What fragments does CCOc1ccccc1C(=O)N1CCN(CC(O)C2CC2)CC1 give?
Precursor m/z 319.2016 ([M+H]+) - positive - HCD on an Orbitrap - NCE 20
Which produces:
High (> 30 %) | 149.060 301.192 319.202
Mid (5–30 %) | 121.065 153.139
